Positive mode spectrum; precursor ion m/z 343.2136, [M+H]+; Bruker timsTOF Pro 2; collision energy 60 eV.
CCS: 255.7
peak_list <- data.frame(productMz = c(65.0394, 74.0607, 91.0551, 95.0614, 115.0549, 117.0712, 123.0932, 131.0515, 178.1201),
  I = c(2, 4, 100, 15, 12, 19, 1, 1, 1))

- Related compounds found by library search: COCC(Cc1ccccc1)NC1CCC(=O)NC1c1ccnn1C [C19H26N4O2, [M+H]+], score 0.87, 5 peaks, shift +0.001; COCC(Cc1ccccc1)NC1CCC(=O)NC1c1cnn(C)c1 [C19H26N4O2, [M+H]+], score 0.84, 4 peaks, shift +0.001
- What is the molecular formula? C19H26N4O2
- What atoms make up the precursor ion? C19H27N4O2+
- What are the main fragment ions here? 117.0712 C9H9+; 115.0549 C9H7+; 95.0614 C5H7N2+; 91.0551 C7H7+; 74.0607 C3H8NO+
- Anything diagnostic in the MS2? 91.0551 = benzyl/tropylium
- Best-matching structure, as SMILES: N1(C(=O)NCCCc2cn[nH]c2C)CCOC(Cc2ccccc2)C1
